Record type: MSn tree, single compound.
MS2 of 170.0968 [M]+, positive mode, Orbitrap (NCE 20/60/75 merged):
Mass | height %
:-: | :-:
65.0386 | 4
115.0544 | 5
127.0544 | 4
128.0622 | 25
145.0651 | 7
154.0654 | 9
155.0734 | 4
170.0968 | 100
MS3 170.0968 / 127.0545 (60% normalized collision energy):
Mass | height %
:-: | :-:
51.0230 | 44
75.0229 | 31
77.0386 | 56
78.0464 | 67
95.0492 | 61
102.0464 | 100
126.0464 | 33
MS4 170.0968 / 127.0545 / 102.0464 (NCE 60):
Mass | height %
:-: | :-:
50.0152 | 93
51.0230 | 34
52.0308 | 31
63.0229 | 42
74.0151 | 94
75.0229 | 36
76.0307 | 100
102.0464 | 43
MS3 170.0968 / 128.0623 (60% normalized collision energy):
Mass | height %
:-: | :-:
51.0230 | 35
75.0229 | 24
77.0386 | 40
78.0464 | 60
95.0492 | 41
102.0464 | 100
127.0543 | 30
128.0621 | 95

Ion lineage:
C12H12N+, minus C2H5N gives C10H7+, minus C2H gives C8H6+
C12H12N+, minus C2H4N gives C10H8+
1. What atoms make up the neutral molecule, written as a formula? C12H12N+
2. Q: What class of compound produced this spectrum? Pyridines and derivatives / Phenylpyridines
3. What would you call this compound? Cyperquat
4. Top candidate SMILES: C[n+]1ccc(-c2ccccc2)cc1
